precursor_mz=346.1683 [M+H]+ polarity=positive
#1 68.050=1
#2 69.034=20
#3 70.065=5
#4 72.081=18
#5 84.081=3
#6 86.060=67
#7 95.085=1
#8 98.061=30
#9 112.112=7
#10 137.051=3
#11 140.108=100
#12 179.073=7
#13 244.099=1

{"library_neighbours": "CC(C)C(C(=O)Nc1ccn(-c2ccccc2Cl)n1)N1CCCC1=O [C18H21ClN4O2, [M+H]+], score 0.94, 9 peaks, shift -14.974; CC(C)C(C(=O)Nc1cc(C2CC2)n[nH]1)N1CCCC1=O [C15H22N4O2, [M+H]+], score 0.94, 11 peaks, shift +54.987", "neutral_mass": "345.1601", "candidate_formulas": "C19H24ClN3O (+0.7 ppm), C17H20FN5O2 (+2.7 ppm), C12H20F5N5O (+6.4 ppm), C12H29ClN3O4P (+7.5 ppm); 49 CHNOPSFCl formulas within 10 ppm", "formula": "C17H20FN5O2", "fragments": "140.108 C8H14NO+, 98.061 C5H8NO+, 86.060 C4H8NO+, 72.081 C4H10N+, 69.034 C4H5O+", "diagnostic_ions": "72.081 = valine immonium; 70.065 = pyrrolinium (proline/pyrrolidine immonium)", "smiles": "CC(C)C(C(=O)Nc1nc(-c2ccccc2F)n[nH]1)N1CCCC1=O", "instrument": "Bruker timsTOF Pro 2", "collision_energy": "60 eV", "ccs": "182.4"}
